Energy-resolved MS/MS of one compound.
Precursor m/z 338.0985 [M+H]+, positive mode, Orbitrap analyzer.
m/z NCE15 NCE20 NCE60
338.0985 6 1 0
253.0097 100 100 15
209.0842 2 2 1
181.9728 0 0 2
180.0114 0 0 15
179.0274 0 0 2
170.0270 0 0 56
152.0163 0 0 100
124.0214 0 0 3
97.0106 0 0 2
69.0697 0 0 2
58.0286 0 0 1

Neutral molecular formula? C15H19N3O2S2
Q: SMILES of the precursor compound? Cc1cc2c(=O)n(C)c(SCC(=O)NC3CCCC3)nc2s1
